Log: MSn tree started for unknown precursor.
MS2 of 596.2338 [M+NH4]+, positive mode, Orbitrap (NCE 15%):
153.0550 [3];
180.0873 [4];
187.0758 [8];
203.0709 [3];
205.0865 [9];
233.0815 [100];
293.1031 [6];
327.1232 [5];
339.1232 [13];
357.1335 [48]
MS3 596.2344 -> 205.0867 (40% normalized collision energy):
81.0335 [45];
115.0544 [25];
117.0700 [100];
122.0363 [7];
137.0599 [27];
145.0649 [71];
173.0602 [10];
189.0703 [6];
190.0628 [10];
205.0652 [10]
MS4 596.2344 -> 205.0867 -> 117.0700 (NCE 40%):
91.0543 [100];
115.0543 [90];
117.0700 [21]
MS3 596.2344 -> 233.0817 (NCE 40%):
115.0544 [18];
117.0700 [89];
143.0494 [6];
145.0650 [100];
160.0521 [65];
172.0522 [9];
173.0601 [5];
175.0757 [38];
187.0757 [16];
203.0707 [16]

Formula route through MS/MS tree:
C28H38NO13+ -(C16H25NO10)-> C12H13O3+ -(C3H4O3)-> C9H9+
C28H38NO13+ -(C15H25NO9)-> C13H13O4+
Which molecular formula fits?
C28H34O13
What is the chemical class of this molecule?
Lignans, neolignans and related compounds > Lignan glycosides
Molecular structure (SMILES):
COc1cc(C2OCC3(OC(C)=O)C(c4ccc(OC5OC(CO)C(O)C(O)C5O)c(OC)c4)OCC23)ccc1O
Known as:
8-Hydroxypinoresinol-acetat
